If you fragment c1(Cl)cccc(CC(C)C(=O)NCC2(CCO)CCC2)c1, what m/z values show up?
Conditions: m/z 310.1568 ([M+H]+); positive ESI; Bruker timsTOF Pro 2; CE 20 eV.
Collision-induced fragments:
95.086;40 112.112;45 125.016;16 130.123;59 153.047;56 181.042;19 198.069;27 292.147;74 310.157;100
CCS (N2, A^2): 169.2
